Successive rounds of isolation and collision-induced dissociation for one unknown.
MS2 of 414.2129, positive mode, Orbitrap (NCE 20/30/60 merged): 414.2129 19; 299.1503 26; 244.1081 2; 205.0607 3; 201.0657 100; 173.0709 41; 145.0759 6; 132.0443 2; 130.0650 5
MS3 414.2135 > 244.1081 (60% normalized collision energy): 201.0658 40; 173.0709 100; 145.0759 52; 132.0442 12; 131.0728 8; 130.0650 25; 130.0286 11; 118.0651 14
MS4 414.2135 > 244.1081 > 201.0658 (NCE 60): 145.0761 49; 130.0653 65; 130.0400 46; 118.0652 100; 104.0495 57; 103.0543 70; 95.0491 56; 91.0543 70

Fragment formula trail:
C21H28N5O4+ -(C8H14N2O2)-> C13H14N3O2+ -(C2H5N)-> C11H9N2O2+
{"adduct": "[M+H]+", "formula": "C21H27N5O4", "smiles": "Cc1c[nH]c(=O)n1-c1ccc(C(=O)N2CCN(CC(=O)N3CCOCC3)CC2)cc1"}
